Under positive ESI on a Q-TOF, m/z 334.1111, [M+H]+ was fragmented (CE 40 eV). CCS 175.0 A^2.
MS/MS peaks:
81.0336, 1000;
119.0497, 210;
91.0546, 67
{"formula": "C17H19NO4S", "smiles": "Cc1ccc(C(=O)N(Cc2ccco2)C2CCS(=O)(=O)C2)cc1"}
